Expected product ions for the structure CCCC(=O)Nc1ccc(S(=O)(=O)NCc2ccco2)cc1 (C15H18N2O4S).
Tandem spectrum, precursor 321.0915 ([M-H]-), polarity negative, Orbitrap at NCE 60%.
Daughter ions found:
<ms2>
  <peak peak_mz="63.9617" height="17" ann="O2S-"/>
  <peak peak_mz="64.9696" height="13" ann="HO2S-"/>
  <peak peak_mz="69.0337" height="6" ann="C4H5O-"/>
  <peak peak_mz="92.0498" height="67" ann="C6H6N-"/>
  <peak peak_mz="105.0452" height="8"/>
  <peak peak_mz="118.0290" height="6" ann="C7H4NO-"/>
  <peak peak_mz="122.0238" height="25"/>
  <peak peak_mz="123.0317" height="10"/>
  <peak peak_mz="133.0398" height="48"/>
  <peak peak_mz="134.0238" height="13"/>
  <peak peak_mz="161.0835" height="86"/>
  <peak peak_mz="162.0913" height="65" ann="C10H12NO-"/>
  <peak peak_mz="170.0145" height="7" ann="C6H6N2O2S-"/>
  <peak peak_mz="176.0943" height="9"/>
  <peak peak_mz="177.0785" height="12"/>
  <peak peak_mz="197.0013" height="100" ann="C7H5N2O3S-"/>
</ms2>
